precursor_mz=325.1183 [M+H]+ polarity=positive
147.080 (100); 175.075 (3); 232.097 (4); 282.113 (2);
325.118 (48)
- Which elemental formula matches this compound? C18H16N2O4
- Interpreted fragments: 147.080 C10H11O+
- Name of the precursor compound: N-[3-(FURAN-2-YL)-1,2-OXAZOL-5-YL]-1-(4-METHOXYPHENYL)CYCLOPROPANE-1-CARBOXAMIDE
- Assigned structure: COc1ccc(C2(C(=O)Nc3cc(-c4ccco4)no3)CC2)cc1
- Instrument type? Orbitrap ID-X
- Collision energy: NCE 20
